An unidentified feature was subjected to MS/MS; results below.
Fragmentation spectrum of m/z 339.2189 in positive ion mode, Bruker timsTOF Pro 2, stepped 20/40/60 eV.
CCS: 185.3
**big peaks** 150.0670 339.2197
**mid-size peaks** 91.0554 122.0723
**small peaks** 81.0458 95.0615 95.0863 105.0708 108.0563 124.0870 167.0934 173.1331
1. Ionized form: [M+H]+
2. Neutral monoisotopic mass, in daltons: 338.2107
3. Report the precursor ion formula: C20H27N4O+
4. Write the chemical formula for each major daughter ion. 150.0670 C7H8N3O+, 122.0723 C6H8N3+, 91.0554 C7H7+
5. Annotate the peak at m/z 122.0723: C6H8N3+
6. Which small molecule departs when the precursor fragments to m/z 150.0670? C13H19N
7. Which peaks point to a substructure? 91.0554 = benzyl/tropylium
8. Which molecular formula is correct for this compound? C20H26N4O
9. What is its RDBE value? 10
10. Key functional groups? amide, aniline nitrogen, benzene ring
11. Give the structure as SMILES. CN(CC(=O)NC(c1ccccc1)C1CCCCC1)c1cnccn1
